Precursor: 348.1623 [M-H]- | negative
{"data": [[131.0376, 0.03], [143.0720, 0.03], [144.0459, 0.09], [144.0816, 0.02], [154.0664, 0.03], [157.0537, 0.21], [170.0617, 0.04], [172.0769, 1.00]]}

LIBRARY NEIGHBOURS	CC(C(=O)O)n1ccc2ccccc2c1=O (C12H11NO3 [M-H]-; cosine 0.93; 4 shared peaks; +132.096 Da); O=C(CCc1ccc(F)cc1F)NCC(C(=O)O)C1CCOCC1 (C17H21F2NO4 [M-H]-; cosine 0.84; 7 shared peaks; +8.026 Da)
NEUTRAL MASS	349.1689
CANDIDATE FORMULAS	C19H24FNO4 (+1.8 ppm), C16H29Cl2N3O (+2.3 ppm), C22H23NO3 (+5.1 ppm), C12H27N7OS2 (-6.5 ppm); 40 CHNOPSFCl formulas within 10 ppm
FORMULA	C19H24FNO4
FRAGMENTS	172.0769 C11H10NO-, 157.0537 C10H7NO-, 144.0459 C9H6NO-
SMILES	O=C(O)C(CNC(=O)C1(Cc2ccccc2F)CC1)C1CCOCC1
INSTRUMENT	Bruker timsTOF Pro 2
COLLISION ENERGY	40 eV
CCS	184.7
